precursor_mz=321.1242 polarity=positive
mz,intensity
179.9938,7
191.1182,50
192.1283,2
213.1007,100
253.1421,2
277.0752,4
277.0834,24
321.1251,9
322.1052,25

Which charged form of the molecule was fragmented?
[M+Na]+
Molecular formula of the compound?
C14H22N2O3S
Proposed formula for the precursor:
C14H22N2NaO3S+
Product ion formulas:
277.0752 C12H16NNaO3S+, 213.1007 C11H14N2NaO+, 191.1182 C11H15N2O+
Structure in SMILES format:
CCC(Nc1ccc(CS(=O)(=O)C(C)C)cc1)C(N)=O
Instrument:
Bruker timsTOF Pro 2
Energy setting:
20 eV
Collision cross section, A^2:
170.0
